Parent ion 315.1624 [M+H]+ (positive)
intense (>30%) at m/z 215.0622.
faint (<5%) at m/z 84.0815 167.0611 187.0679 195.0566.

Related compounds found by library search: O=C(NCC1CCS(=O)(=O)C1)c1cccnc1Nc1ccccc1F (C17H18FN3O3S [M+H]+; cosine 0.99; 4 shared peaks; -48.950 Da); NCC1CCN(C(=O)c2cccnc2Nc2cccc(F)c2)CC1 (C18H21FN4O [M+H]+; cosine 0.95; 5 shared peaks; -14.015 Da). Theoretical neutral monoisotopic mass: 314.1543. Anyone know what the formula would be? C17H19FN4O. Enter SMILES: NC1CCCN(C(=O)c2cccnc2Nc2cccc(F)c2)C1. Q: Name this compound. 3-(3-aminopiperidine-1-carbonyl)-N-(3-fluorophenyl)pyridin-2-amine. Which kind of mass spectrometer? Bruker timsTOF Pro 2. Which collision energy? 40 eV.
